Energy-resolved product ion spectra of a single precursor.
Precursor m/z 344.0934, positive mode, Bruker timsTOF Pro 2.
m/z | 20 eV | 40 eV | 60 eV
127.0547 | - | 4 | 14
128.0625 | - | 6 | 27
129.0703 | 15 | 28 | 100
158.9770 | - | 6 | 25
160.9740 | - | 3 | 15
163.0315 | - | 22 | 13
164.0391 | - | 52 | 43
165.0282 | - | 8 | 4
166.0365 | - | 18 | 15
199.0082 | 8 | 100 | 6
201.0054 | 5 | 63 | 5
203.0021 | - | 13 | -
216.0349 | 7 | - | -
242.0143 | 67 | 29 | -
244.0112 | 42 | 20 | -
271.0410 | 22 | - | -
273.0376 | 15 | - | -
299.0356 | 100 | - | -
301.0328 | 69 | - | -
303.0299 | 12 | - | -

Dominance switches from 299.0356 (C13H13Cl2N2O2+) to 129.0703 (C10H9+) across the collision energy range.
Precursor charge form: [M+H]+
Provide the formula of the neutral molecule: C15H19Cl2N3O2
Please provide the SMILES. CN(C)C(=O)CNC(=O)N1CCCC1c1ccc(Cl)c(Cl)c1
